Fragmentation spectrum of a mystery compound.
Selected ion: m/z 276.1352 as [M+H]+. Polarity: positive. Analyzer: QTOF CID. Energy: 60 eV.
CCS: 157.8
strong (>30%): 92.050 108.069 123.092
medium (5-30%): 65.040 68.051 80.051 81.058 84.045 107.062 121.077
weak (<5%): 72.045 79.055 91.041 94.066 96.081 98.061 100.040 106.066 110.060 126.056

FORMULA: C14H17N3O3
NAME: 3-(2,5-dioxopyrrolidin-1-yl)-N-methyl-N-(3-methylpyridin-2-yl)propanamide
SMILES: Cc1cccnc1N(C)C(=O)CCN1C(=O)CCC1=O
